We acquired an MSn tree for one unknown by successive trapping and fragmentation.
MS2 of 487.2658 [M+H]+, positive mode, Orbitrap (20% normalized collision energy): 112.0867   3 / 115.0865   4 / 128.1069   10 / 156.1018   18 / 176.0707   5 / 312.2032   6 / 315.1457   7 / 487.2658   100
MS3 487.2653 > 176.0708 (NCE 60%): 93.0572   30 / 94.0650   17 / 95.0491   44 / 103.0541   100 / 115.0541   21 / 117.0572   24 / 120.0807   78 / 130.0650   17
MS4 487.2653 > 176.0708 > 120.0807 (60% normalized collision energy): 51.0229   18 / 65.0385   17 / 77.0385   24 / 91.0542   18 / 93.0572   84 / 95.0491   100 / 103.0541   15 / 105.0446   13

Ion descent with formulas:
C24H35N6O5+ -(C14H25N5O3)-> C10H10NO2+ -(C2O2)-> C8H10N+
Question: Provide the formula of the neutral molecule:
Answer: C24H34N6O5
Question: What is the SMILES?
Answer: CC(=O)NC(CC(C)C)C(=O)NC(CCCN=C(N)N)C(=O)Nc1ccc2c(C)cc(=O)oc2c1
Question: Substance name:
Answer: Ac-Leu-Arg-AMC
